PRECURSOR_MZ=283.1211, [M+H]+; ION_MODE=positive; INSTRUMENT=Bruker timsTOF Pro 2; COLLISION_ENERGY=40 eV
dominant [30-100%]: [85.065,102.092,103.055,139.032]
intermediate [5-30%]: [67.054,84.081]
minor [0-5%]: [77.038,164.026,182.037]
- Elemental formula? C14H19ClN2O2
- What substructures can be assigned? urea; benzene ring; aryl chloride
- Structure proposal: C(Cc1cccc(Cl)c1)NC(=O)NC1CCCOC1
